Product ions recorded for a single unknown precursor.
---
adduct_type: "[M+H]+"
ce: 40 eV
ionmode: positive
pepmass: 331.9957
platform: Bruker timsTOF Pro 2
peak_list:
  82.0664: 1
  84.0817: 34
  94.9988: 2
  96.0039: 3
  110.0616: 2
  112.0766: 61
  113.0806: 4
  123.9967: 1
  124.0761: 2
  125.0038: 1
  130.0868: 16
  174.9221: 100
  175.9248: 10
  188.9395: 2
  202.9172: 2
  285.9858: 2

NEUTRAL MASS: 330.9878
PRECURSOR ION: C12H15BrNO3S+
FRAGMENTS: 174.9221 C5H4BrS+; 130.0868 C6H12NO2+; 112.0766 C6H10NO+; 84.0817 C5H10N+
DIAGNOSTIC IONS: 84.0817 = tetrahydropyridinium (piperidine type)
FORMULA: C12H14BrNO3S
RDBE: 6
GROUPS: carboxylic acid, amide, piperidine, thiophene, aryl bromide
SMILES: O=C(O)C1CCCN(C(=O)Cc2ccc(Br)s2)C1
NAME: 1-[2-(5-bromothiophen-2-yl)acetyl]piperidine-3-carboxylic acid
